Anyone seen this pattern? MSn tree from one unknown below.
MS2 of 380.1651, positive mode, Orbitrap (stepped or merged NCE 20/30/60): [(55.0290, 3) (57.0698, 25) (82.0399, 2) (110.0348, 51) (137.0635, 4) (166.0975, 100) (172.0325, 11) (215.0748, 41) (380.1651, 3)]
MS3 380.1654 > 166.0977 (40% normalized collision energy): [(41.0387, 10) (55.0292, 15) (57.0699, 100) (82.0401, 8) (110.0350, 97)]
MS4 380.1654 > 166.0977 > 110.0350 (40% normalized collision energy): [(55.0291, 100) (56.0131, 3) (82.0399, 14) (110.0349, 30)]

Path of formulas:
C18H24ClFN5O+ -(C10H12ClFN2)-> C8H12N3O+ -(C4H8)-> C4H4N3O+
{"adduct": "[M+H]+", "formula": "C18H23ClFN5O", "smiles": "CC(C)Cn1cc(NC(=O)N2CCN(c3ccc(F)cc3Cl)CC2)cn1"}
